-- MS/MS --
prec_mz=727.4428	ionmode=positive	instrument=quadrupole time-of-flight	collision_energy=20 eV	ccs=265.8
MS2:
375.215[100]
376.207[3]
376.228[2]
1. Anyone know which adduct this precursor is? [2M+Na]+
2. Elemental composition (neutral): C21H28N4O
